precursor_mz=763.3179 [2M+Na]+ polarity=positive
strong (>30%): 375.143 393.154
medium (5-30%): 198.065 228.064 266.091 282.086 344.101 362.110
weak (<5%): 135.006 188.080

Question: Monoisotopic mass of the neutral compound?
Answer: 370.1641
Question: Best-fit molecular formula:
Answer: C19H22N4O4
Question: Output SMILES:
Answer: CNC(=O)Nc1cccc(NC(=O)C2CCCCN2C(=O)c2ccco2)c1
Question: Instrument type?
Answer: Bruker timsTOF Pro 2
Question: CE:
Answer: 60 eV
Question: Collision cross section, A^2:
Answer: 268.6
